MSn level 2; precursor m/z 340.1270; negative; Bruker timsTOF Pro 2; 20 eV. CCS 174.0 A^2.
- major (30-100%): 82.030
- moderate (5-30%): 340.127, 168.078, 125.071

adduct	[M-H]-
neutral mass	341.1351
formula	C16H18F3N3O2
smiles	Cc1cc(CN(C)C(=O)NC(Cc2ccccc2)C(F)(F)F)no1
